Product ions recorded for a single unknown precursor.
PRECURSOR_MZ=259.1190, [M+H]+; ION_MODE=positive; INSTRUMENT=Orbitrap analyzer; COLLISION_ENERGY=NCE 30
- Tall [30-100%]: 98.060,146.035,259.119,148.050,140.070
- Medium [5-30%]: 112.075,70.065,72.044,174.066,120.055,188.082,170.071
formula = C13H14N4O2
smiles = O=C(c1cnn2ccncc12)N1CCOCC12CC2
